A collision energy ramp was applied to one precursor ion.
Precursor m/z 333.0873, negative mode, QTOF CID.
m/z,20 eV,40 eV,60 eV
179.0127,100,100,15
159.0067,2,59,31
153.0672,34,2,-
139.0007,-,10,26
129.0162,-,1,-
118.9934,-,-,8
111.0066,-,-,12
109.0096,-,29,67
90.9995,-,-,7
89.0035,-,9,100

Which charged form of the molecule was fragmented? [M-H]-
Note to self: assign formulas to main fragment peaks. 179.0127 C7H3F4O-; 159.0067 C7H2F3O-; 153.0672 C7H9N2O2-; 109.0096 C6H2FO-
Formula: C14H14F4N2O3
Can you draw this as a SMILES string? O=C1CCCC(CNC(=O)c2c(F)cc(OC(F)F)cc2F)N1
